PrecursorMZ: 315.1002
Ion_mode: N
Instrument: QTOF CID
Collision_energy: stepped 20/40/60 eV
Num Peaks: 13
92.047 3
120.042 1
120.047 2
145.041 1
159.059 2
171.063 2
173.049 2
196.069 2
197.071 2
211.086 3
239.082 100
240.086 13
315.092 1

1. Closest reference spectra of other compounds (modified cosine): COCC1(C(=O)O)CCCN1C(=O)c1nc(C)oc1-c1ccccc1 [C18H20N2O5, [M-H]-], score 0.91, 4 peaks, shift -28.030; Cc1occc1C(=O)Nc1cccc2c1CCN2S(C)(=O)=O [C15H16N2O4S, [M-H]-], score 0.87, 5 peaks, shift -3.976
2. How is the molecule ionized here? [M-H]-
3. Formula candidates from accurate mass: C12H12F4N6 (+4.8 ppm), C16H16N2O5 (+4.9 ppm), C13H17F5O3 (-7.3 ppm); 58 CHNOPSFCl formulas within 10 ppm
4. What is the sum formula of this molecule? C16H16N2O5
5. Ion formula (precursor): C16H15N2O5-
6. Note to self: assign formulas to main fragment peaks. 239.082 C14H11N2O2-, 211.086 C13H11N2O-
7. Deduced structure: COc1cc(C)cnc1C(=O)N1CCc2occc2C1C(=O)O
